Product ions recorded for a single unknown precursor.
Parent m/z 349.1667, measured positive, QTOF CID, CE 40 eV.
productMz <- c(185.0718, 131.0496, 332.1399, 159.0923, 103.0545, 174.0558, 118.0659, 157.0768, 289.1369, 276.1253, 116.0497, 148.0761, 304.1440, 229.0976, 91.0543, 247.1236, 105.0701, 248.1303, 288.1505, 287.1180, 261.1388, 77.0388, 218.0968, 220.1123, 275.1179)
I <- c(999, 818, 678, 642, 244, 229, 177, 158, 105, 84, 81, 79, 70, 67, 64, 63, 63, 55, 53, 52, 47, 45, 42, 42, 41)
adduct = [M+H]+
formula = C20H20N4O2
name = N-[2-(3-carbamoylphenyl)ethyl]-2-methyl-1-phenyl-1H-imidazole-5-carboxamide
smiles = Cc1ncc(C(=O)NCCc2cccc(C(N)=O)c2)n1-c1ccccc1
